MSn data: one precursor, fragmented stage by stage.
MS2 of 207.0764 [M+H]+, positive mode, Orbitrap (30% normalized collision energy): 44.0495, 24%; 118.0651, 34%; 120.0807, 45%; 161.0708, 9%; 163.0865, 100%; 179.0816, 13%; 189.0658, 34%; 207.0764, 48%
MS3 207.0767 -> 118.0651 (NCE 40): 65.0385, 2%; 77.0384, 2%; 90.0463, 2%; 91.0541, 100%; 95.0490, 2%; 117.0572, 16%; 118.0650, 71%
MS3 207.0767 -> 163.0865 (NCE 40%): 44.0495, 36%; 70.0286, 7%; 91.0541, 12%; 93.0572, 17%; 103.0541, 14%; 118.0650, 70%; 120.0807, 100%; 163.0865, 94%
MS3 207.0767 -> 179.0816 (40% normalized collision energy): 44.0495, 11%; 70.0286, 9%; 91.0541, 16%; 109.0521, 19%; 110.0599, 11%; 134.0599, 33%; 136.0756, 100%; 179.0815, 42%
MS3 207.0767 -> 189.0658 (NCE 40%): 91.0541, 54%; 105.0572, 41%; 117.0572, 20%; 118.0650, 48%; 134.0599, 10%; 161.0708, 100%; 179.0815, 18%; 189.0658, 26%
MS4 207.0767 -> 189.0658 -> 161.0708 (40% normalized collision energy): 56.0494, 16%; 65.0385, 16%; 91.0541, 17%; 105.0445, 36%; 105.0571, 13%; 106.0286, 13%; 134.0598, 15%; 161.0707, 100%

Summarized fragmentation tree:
C10H11N2O3+ -(C2H3NO3)-> C8H8N+
C10H11N2O3+ -(CO2)-> C9H11N2O+
C10H11N2O3+ -(CO)-> C9H11N2O2+
C10H11N2O3+ -(H2O)-> C10H9N2O2+ -(CO)-> C9H9N2O+
Anyone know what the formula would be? C10H10N2O3
SMILES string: O=C(O)c1ccc(N2CCNC2=O)cc1
